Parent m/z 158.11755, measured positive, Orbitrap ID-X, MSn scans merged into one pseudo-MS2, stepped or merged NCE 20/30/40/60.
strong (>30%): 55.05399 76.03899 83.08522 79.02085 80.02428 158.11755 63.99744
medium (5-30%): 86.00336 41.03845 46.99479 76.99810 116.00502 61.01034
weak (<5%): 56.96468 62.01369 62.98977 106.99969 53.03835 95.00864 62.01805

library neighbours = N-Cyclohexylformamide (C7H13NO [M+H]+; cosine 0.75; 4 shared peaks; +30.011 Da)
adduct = [M+H]+
formula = C8H15NO2
smiles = O=C(O)CNC1CCCCC1
name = N-cyclohexylglycine
